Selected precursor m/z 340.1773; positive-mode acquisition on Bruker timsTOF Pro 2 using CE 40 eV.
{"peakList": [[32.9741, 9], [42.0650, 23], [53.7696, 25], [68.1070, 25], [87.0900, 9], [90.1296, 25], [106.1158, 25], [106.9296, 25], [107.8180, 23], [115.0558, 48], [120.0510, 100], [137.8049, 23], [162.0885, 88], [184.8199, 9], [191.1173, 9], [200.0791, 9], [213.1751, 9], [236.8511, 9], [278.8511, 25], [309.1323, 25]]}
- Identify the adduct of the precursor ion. [M+H]+
- Which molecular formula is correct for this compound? C18H21N5O2
- Structure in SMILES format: Cc1nccn1Cc1nc(-c2cccc(CN3CCOCC3)c2)no1
